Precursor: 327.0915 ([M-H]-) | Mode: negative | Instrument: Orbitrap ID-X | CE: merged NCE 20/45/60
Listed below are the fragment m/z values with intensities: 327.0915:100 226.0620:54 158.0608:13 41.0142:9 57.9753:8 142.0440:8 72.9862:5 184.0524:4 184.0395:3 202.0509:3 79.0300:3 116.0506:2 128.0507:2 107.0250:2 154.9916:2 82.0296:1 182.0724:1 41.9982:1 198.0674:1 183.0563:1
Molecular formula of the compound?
C16H16N4O2S
Give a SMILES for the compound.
Cc1onc(-c2ccccc2)c1C(=O)Nc1nnc(C(C)C)s1
